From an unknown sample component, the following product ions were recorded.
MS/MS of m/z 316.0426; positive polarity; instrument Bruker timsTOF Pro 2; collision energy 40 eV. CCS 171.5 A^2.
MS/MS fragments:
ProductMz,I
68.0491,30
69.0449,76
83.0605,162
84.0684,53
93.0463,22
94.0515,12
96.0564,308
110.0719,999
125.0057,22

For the [M+H]+ case the neutral comes to 316.0426 - 1.0073 = 315.0353 Da.
Of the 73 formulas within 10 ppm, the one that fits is C11H13N3O4S2 (+1.8 ppm, RDBE 7).
Major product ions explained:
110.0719 C5H8N3+, loss of C6H6O4S2
96.0564 C4H6N3+, loss of C7H8O4S2
83.0605 C4H7N2+, loss of C7H7NO4S2
69.0449 C3H5N2+, loss of C8H9NO4S2
Everything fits c1nn(C)cc1N(C)S(=O)(=O)c1cc(C)c(C(=O)O)s1, a C11H13N3O4S2 molecule.
